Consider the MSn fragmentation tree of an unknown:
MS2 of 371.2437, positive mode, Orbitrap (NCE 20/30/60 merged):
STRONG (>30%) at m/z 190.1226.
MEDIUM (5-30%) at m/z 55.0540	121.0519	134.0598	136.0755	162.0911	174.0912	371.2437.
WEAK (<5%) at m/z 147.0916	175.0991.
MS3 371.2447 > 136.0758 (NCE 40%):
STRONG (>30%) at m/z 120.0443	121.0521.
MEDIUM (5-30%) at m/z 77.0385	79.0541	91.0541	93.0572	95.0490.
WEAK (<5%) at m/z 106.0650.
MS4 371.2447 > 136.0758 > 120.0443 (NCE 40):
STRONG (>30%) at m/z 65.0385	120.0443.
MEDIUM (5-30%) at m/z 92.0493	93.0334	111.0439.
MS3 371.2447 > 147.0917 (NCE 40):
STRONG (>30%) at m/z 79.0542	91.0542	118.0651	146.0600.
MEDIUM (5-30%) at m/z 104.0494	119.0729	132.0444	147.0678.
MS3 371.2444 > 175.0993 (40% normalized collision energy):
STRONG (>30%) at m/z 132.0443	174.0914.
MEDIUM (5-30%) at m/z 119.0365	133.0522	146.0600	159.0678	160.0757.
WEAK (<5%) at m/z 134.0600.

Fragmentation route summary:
C21H31N4O2+ -(C13H21N3O)-> C8H10NO+ -(CH4)-> C7H6NO+
C21H31N4O2+ -(C12H20N2O2)-> C9H11N2+
C21H31N4O2+ -(C10H18N3O)-> C11H13NO+
Adduct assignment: [M+H]+
Based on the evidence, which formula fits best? C21H30N4O2
Give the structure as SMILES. COc1ccccc1N1CCC(NC2CC(Cn3cccn3)CC2O)CC1
What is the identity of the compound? rac-(1R,2R)-2-{[1-(2-methoxyphenyl)piperidin-4-yl]amino}-4-[(1H-pyrazol-1-yl)methyl]cyclopentan-1-ol
